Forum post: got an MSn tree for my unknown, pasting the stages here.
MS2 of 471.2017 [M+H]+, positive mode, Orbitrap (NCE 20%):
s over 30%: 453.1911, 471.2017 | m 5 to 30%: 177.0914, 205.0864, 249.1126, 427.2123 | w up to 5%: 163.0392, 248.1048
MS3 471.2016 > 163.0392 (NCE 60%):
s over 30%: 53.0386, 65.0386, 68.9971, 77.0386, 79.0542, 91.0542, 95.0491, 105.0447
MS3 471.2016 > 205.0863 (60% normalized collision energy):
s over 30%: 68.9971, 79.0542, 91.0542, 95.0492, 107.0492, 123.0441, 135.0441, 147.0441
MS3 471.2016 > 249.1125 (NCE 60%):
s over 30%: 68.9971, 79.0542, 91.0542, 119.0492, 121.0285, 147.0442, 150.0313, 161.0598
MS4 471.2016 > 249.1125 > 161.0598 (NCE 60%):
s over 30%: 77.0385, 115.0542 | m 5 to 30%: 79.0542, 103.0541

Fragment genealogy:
C26H31O8+ -(C17H24O5)-> C9H7O3+
C26H31O8+ -(C14H18O5)-> C12H13O3+
C26H31O8+ -(C12H14O4)-> C14H17O4+ -(C4H8O2)-> C10H9O2+
Question: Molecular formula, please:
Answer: C26H30O8
Question: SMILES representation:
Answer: C(C)CCCc1c(Oc2cc(O)cc3cc(CCCCC)oc(=O)c23)c(O)cc(O)c1C(=O)O
